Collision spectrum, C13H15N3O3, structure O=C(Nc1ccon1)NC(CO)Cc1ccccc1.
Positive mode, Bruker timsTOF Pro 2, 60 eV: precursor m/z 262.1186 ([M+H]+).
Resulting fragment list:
MZ:
77.039,79.055,85.040,91.055,105.070,115.055,117.071
Relative intensity:
2,2,11,100,3,23,8
annotation:
C6H5+,C6H7+,C3H5N2O+,C7H7+,C8H9+,C9H7+,C9H9+
CCS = 155.6
